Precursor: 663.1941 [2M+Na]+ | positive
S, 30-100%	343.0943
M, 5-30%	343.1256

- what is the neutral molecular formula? C15H17ClN4O2
- Formula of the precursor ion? C30H34Cl2N8NaO4+
- Which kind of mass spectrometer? Bruker timsTOF Pro 2
- Which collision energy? 40 eV
- Collision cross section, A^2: 271.5
